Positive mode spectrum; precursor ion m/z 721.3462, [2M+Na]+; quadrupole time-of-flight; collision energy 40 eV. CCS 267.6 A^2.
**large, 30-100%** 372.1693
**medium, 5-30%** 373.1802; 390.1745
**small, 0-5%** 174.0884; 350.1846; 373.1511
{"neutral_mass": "349.1790", "formula": "C21H23N3O2", "fragments": "372.1693 C21H23N3NaO2+", "smiles": "O=C1CCC(C(=O)N2CCCN(Cc3ccccc3)c3ccccc32)N1", "name": "(5R)-5-(5-benzyl-2,3,4,5-tetrahydro-1H-1,5-benzodiazepine-1-carbonyl)pyrrolidin-2-one"}
